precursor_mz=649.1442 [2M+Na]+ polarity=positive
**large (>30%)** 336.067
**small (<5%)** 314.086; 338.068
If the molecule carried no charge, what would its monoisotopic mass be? 313.0773. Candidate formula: C17H15NO3S. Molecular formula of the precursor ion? C34H30N2NaO6S2+. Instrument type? Bruker timsTOF Pro 2. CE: 20 eV. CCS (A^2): 239.0.
